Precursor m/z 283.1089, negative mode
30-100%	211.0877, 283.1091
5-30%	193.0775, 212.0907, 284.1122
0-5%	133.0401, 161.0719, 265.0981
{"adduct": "[M-H]-", "candidate_formulas": "C16H16N2O3 (+0.3 ppm), C11H19F3N2OS (-3.0 ppm), C10H18F2N2O5 (-7.7 ppm), C8H21ClN6OS (-8.6 ppm), C9H21N2O6P (+8.6 ppm); 32 CHNOPSFCl formulas within 10 ppm", "formula": "C16H16N2O3", "precursor_ion": "C16H15N2O3-", "fragments": "211.0877 C13H11N2O-; 193.0775 C13H9N2-; 161.0719 C9H9N2O-", "smiles": "COCC(=O)Nc1ccccc1NC(=O)c1ccccc1", "instrument": "Bruker timsTOF Pro 2", "collision_energy": "20 eV", "ccs": "165.7"}
